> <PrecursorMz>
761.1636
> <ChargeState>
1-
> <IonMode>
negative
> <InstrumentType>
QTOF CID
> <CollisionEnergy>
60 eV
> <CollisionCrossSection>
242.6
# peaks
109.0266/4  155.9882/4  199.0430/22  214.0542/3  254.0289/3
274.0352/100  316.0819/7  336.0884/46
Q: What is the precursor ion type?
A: [2M-H]-
Q: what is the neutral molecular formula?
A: C15H18F3NO5S
Q: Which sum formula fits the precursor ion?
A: C30H35F6N2O10S2-
Q: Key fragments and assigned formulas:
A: 109.0266 C4H4F3-
Q: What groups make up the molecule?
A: carboxylic acid, sulfonamide, benzene ring, pyrrolidine, trifluoromethyl
Q: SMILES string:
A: CC(C)Oc1ccc(S(=O)(=O)N2CCC(C(=O)O)(C(F)(F)F)C2)cc1
